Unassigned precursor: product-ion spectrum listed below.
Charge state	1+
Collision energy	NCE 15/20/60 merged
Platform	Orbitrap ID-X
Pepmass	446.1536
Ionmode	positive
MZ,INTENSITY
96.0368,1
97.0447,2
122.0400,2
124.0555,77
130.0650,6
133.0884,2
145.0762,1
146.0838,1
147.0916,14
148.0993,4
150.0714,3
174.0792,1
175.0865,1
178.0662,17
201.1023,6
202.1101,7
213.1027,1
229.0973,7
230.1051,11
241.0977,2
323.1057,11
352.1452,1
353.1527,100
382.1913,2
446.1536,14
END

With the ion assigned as [M+H]+, the free molecule has mass 446.1536 - 1.0073 = 445.1463.
Tolerance 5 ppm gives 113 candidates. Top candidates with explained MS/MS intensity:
C17H25ClFN7O2S +0.1 ppm, 100%
C19H22F3N3O6 +0.6 ppm, 99%
C15H21F2N9O3S +1.6 ppm, 100%
C22H24FN3O4S -1.9 ppm, 100%
No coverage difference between C22H24FN3O4S and C15H21F2N9O3S was observed; formula = C22H24FN3O4S (-1.9 ppm, RDBE 12).
MS2 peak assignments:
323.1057 C15H19N2O4S+, loss of C7H6FN
230.1051 C13H14N2O2+, loss of C9H11FNO2S
178.0662 C10H9FNO+, loss of C12H16N2O3S
147.0916 C9H11N2+, loss of C13H14FNO4S
124.0555 C7H7FN+, loss of C15H18N2O4S
Substructures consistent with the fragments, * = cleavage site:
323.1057 *C(=O)CC(*)C(=O)Nc1ccc2c(c1)CCCN2S(=O)(=O)CC
178.0662 *C1CC(=O)N(c2ccc(F)cc2)C1
147.0916 *Nc1ccc2c(c1)CCCN2*
124.0555 *CN(*)c1ccc(F)cc1
So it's CCS(=O)(=O)N1CCCc2cc(NC(=O)C3CC(=O)N(c4ccc(F)cc4)C3)ccc21, which fits C22H24FN3O4S.
